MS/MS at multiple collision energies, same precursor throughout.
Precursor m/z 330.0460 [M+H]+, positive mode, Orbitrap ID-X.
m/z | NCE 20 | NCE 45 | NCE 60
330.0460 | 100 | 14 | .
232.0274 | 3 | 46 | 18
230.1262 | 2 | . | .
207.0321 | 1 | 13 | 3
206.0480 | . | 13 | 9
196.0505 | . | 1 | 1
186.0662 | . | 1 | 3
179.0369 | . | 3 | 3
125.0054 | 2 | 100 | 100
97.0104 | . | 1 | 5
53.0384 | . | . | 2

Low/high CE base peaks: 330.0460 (C16H13ClN3OS+) / 125.0054 (C6H5OS+).
fragments	232.0274 C11H7ClN3O+; 206.0480 C10H9ClN3+; 125.0054 C6H5OS+
formula	C16H12ClN3OS
smiles	Cc1ccsc1C(=O)Nc1cnc(-c2ccc(Cl)cc2)nc1
